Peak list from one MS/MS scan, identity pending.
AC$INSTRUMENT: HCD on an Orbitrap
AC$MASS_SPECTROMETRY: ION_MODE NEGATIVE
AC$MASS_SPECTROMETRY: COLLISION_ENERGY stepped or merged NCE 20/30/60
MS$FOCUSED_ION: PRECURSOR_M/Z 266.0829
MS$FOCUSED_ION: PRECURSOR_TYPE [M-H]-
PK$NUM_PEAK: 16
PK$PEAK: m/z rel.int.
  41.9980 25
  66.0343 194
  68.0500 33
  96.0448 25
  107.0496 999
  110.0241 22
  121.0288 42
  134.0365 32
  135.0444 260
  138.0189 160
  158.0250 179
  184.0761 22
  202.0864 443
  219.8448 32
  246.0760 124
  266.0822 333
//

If [M-H]- is correct, the neutral compound is 266.0829 + 1.0073 = 267.0902 Da.
My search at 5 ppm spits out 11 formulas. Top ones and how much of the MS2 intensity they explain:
C13H14FNO4 -1.9 ppm, 99%
C7H15FN5O3P +2.0 ppm, 94%
C16H13NO3 +2.4 ppm, 87%
Top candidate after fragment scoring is C13H14FNO4 at -1.9 ppm with RDBE 7.
Which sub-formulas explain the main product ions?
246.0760 C13H12NO4-, loss of hydrogen fluoride (FH)
202.0864 C12H12NO2-, loss of CHFO2
138.0189 C6H4NO3-, loss of C7H9FO
135.0444 C8H7O2-, loss of C5H6FNO2
107.0496 C7H7O-, loss of C6H6FNO3
68.0500 C4H6N-, loss of C9H7FO4
66.0343 C4H4N-, loss of C9H9FO4
Fragments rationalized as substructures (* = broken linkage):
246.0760 *C1CC(C(=O)O)N(C(=O)OCc2ccccc2)C1
202.0864 *C1CC(*)N(C(=O)OCc2ccccc2)C1
138.0189 *C(=O)N1CC(*)CC1C(=O)O
135.0444 *C(=O)OCc1ccccc1
This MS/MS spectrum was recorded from O=C(O)C1CC(F)CN1C(=O)OCc1ccccc1, which has the formula C13H14FNO4.
